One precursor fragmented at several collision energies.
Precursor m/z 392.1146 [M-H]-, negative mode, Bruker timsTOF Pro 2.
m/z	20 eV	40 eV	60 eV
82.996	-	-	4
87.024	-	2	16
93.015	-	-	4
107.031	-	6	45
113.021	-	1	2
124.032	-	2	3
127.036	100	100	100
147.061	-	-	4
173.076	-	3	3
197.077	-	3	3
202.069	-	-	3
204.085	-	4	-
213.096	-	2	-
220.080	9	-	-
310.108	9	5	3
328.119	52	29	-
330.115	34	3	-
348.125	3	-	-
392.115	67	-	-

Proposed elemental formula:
C20H21F2NO3S
Q: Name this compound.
3-({3-[(2,4-difluorophenyl)methyl]-3-hydroxy-8-azabicyclo[3.2.1]octan-8-yl}methyl)thiophene-2-carboxylic acid
Structure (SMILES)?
O=C(O)c1sccc1CN1C2CCC1CC(O)(Cc1ccc(F)cc1F)C2
